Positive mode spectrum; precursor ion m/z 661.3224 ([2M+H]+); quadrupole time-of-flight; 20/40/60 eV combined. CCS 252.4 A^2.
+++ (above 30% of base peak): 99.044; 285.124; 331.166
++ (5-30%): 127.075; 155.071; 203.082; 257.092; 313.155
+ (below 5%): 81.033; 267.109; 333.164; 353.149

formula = C18H22N2O4
fragments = 331.166 C18H23N2O4+; 285.124 C16H17N2O3+; 257.092 C14H13N2O3+; 155.071 C8H11O3+; 99.044 C5H7O2+
smiles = CCOC(=O)C1(C(=O)Nc2cccc(N3CCCC3=O)c2)CCC1
